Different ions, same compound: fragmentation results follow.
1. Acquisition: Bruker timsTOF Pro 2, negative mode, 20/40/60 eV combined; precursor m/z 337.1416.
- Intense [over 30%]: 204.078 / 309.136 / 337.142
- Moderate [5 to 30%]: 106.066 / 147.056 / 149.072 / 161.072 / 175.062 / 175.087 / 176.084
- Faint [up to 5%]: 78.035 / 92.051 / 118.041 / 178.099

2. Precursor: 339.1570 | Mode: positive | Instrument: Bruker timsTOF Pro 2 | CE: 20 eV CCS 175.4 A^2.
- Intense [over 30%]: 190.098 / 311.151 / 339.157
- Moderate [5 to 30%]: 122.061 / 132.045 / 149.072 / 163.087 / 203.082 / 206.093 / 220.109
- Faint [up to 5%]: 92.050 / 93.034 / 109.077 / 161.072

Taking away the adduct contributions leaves 338.1489 from 337.1416 as [M-H]-, 338.1497 from 339.1570 as [M+H]+.
Q: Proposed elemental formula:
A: C17H18N6O2
Q: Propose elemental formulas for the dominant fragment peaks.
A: from the [M-H]- precursor, 204.078 C10H10N3O2-; 175.062 C8H7N4O-; 161.072 C9H9N2O-; 149.072 C8H9N2O-; 147.056 C8H7N2O-
Q: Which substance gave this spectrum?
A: 3-[2-(1H-1,2,3-benzotriazol-1-yl)acetamido]-N-[(pyridin-3-yl)methyl]propanamide
Q: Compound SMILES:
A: O=C(CCNC(=O)Cn1nnc2ccccc21)NCc1cccnc1
